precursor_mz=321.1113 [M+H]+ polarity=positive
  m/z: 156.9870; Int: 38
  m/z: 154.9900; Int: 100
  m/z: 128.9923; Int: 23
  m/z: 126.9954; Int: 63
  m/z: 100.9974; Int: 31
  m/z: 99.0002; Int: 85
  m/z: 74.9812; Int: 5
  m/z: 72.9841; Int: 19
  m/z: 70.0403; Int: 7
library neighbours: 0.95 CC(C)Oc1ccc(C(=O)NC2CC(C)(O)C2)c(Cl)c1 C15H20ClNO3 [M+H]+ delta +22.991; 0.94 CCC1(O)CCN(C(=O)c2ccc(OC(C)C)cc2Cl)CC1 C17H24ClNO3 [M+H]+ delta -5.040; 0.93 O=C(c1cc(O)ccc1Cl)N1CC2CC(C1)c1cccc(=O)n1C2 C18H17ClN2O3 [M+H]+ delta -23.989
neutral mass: 320.1040
formula: C15H17ClN4O2
precursor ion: C15H18ClN4O2+
fragments: 154.9900 C7H4ClO2+, 126.9954 C6H4ClO+, 99.0002 C5H4Cl+, 70.0403 C2H4N3+
groups: amide; benzene ring; aryl chloride
smiles: CC(C)Oc1ccc(Cl)cc1C(=O)N1CC(n2ccnn2)C1
instrument: Bruker timsTOF Pro 2
collision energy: 60 eV
ccs: 172.3
